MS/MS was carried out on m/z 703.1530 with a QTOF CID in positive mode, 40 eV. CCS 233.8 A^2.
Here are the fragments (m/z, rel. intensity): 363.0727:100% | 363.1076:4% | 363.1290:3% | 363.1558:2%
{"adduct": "[2M+Na]+", "neutral_mass": "340.0817", "formula": "C11H15F3N4O3S", "precursor_ion": "C22H30F6N8NaO6S2+"}
